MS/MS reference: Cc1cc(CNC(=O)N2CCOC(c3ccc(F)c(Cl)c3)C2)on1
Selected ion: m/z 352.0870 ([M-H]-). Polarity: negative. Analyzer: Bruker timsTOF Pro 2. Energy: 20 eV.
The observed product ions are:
352.0862|7
214.0442|100
194.0378|14
184.0333|19
180.0772|3
171.0020|27
158.0603|3
157.9943|6
156.9864|4
137.0352|3
96.0094|4
84.0457|3
CCS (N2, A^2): 184.8
